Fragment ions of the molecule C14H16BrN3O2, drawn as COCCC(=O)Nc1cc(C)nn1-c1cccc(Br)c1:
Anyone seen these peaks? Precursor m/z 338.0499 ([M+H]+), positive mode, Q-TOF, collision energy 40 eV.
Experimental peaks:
132.0688 73
156.0688 9 C10H8N2+
172.0873 3 C10H10N3+
173.0955 14
183.9763 8
199.0742 5
210.9866 9
211.9822 5
252.0130 100 C10H11BrN3+
277.9920 9 C11H9BrN3O+
